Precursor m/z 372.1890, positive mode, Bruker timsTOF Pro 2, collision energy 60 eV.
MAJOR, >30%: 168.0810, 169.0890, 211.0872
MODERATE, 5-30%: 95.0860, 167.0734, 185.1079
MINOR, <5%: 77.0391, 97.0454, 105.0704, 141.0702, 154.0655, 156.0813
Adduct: [M+H]+
Q: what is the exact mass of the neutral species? 371.1809
PRECURSOR_FORMULA: C21H24F2N3O+
Identify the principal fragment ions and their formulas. 211.0872 C13H11N2O+, 169.0890 C12H11N+, 168.0810 C12H10N+
Which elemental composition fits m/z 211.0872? C13H11N2O+
Which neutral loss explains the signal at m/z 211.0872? C8H13F2N
Which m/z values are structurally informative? 77.0391 = phenyl
Empirical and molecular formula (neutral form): C21H23F2N3O
What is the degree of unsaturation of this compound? 11
Key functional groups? urea; benzene ring; pyridine
Report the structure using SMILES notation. O=C(NCc1cccc(-c2cccnc2)c1)NC1CCC2(CC1)CC2(F)F
